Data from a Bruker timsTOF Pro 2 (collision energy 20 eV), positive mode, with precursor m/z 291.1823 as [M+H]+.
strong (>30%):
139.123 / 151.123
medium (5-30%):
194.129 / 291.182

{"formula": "C15H22N4O2", "precursor_ion": "C15H23N4O2+", "fragments": "194.129 C10H16N3O+, 151.123 C9H15N2+, 139.123 C8H15N2+", "smiles": "CCc1nn(C)c(CC)c1CNC(=O)NCc1ccco1"}
